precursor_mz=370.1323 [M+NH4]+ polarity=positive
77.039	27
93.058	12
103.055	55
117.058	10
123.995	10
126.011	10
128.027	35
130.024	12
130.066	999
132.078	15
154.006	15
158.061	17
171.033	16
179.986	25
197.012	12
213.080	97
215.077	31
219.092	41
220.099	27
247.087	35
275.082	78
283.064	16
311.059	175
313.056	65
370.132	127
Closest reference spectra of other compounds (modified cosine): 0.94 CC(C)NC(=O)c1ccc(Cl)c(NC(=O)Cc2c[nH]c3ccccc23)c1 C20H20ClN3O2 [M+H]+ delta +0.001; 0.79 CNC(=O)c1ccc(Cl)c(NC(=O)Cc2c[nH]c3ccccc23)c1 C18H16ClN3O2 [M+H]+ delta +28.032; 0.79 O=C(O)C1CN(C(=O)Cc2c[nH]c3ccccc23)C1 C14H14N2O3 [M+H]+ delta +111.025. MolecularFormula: C18H16N4O2S. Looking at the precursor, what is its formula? C18H20N5O2S+. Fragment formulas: 311.059 C15H11N4O2S+; 130.066 C9H8N+; 103.055 C8H7+. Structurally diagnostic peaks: 77.039 = phenyl. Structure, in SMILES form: COc1cccc2c1N(C(=O)c1cnc(-c3ncccn3)s1)CCC2. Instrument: Bruker timsTOF Pro 2. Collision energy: 20/40/60 eV combined. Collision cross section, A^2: 193.3.
